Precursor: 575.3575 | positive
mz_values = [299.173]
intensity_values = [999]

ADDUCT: [2M+Na]+
NEUTRAL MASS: 276.1838
FORMULA: C16H24N2O2
FRAGMENTS: 299.173 C16H24N2NaO2+
INSTRUMENT: Bruker timsTOF Pro 2
COLLISION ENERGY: 40 eV
CCS: 251.9
